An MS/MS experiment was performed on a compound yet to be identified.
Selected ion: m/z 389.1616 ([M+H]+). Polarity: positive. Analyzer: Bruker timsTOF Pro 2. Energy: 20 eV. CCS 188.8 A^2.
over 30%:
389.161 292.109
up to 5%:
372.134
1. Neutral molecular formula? C22H20N4O3
2. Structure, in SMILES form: Cc1cccn2c(=O)cc(CNc3ccccc3C(=O)NCc3ccco3)nc12
